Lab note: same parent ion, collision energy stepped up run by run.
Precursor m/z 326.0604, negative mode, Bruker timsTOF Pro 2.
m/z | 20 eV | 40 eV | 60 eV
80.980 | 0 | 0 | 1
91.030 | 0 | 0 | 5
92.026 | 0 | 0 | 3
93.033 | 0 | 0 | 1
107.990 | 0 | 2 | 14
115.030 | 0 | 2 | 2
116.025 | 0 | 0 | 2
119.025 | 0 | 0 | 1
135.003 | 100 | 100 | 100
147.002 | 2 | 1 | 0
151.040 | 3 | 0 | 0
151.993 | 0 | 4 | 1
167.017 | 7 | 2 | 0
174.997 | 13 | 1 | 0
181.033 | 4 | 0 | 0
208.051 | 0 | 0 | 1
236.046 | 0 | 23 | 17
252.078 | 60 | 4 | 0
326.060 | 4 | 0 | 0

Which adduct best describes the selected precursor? [M-H]-
Empirical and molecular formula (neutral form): C16H13N3O3S
Structure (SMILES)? c1cc(OC)ccc1C(=O)NC(=O)CSc1cc(C#N)ccn1
